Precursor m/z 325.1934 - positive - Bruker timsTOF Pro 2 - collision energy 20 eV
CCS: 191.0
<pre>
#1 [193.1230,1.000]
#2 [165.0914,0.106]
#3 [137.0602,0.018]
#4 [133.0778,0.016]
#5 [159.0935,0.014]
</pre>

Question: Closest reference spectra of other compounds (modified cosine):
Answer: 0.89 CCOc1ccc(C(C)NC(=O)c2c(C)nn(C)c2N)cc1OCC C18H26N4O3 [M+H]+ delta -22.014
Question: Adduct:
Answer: [M+H]+
Question: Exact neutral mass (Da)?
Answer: 324.1849
Question: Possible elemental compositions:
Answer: C16H30ClFO3 (-1.9 ppm), C17H25FN2O3 (+3.7 ppm), C13H24N8S (+5.1 ppm), C12H28N4O4S (+9.2 ppm), C15H25ClN6 (+9.9 ppm); 29 CHNOPSFCl formulas within 10 ppm
Question: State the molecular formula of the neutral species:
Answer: C17H25FN2O3
Question: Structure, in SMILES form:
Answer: CCOc1ccc(C(C)NC(=O)C2(F)CCNC2)cc1OCC
